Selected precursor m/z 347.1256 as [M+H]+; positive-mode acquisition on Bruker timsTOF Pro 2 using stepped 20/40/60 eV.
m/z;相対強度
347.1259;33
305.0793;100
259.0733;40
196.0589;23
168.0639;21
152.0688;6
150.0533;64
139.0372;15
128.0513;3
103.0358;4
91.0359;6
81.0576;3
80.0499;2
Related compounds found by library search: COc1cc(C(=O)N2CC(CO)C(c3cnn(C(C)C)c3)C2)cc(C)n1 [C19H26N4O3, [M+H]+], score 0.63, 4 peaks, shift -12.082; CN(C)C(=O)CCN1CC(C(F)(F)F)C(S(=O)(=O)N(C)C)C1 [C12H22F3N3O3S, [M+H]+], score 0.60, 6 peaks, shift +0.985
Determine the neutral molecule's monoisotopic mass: 346.1174
What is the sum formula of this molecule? C12H21F3N2O4S
For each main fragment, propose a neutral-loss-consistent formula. 305.0793 C9H16F3N2O4S+; 259.0733 C8H14F3N2O2S+; 168.0639 C6H9F3NO+; 152.0688 C6H9F3N+; 150.0533 C6H7F3N+; 103.0358 C5H5F2+; 91.0359 C4H5F2+; 81.0576 C5H7N+
Give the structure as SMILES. CC(C)OC(=O)CN1CC(C(F)(F)F)C(S(=O)(=O)N(C)C)C1
